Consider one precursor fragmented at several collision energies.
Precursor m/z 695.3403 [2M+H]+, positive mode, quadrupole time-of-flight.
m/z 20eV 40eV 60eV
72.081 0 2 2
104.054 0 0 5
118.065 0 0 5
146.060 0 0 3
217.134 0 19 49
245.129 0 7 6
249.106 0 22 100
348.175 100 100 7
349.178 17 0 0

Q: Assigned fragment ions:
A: 249.106 C13H17N2OS+; 217.134 C13H17N2O+
Q: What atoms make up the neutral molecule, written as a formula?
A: C18H25N3O2S
Q: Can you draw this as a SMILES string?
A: CN(C(=O)CNc1ccc(CC(=O)N2CCSCC2)cc1)C1CC1
